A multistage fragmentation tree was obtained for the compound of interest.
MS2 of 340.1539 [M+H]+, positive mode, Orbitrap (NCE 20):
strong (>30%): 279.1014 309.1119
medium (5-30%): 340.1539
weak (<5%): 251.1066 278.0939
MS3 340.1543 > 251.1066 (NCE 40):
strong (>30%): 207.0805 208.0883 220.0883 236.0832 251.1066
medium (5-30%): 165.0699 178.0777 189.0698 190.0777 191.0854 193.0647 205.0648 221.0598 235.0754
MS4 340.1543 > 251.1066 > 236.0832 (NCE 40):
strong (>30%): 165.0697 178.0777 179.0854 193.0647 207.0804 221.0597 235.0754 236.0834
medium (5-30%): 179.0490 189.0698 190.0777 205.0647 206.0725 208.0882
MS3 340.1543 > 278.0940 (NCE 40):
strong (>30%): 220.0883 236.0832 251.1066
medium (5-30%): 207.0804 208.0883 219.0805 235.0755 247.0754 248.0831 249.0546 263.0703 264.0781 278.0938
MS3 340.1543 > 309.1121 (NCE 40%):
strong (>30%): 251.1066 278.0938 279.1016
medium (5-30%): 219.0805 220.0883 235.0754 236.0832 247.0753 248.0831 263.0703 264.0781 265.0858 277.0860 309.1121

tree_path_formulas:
C20H22NO4+ -(C3H7NO2)-> C17H15O2+ -(CH3)-> C16H12O2+
C20H22NO4+ -(C2H8NO)-> C18H14O3+
C20H22NO4+ -(CH5N)-> C19H17O4+
Question: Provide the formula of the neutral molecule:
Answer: C20H21NO4
Question: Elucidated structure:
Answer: COc1cc2c(cc1OC)-c1c3c(cc4c1C(C2)N(C)CC4)OCO3
Question: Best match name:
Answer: L-dicentrine
